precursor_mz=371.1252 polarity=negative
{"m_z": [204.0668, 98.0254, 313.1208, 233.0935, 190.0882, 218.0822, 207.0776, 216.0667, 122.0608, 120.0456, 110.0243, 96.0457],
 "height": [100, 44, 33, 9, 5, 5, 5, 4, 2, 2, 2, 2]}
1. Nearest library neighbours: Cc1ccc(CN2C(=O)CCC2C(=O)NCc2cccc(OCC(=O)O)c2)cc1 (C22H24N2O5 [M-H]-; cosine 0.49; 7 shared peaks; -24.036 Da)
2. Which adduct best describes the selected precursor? [M-H]-
3. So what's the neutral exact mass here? 372.1321
4. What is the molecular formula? C19H20N2O6
5. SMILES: O=C(O)COc1cccc(CNC(=O)C2CC(=O)N(Cc3ccco3)C2)c1
6. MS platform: Bruker timsTOF Pro 2
7. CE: 40 eV
8. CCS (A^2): 185.3
